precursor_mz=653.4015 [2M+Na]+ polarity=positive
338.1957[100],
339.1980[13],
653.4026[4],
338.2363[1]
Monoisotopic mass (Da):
315.2059
Elemental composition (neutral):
C17H25N5O
Fragment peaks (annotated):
338.1957 C17H25N5NaO+
Which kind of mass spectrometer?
Bruker timsTOF Pro 2
Energy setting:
20 eV
Collision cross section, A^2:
256.3
